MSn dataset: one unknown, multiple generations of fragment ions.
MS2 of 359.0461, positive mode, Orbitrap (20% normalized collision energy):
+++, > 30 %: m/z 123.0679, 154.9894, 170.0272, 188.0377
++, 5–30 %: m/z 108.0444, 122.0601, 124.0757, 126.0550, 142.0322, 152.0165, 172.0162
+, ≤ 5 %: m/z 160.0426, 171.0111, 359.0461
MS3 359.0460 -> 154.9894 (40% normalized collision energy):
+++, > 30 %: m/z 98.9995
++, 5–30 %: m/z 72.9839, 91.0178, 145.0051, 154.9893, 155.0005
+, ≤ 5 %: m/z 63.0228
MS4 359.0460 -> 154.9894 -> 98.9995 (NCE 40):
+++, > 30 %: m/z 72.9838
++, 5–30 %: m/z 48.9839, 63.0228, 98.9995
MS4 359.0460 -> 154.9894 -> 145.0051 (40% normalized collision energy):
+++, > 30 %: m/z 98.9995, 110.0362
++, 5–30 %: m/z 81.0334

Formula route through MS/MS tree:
C14H16ClN2O5S+ -(C7H12N2O3S)-> C7H4ClO2+ -(C2O2)-> C5H4Cl+
adduct: [M+H]+
formula: C14H15ClN2O5S
name: 2-(4-chloro-3-hydroxybenzoyl)-5,5-dioxo-5lambda6-thia-2-azaspiro[3.4]octane-8-carboxamide
smiles: NC(=O)C1CCS(=O)(=O)C12CN(C(=O)c1ccc(Cl)c(O)c1)C2
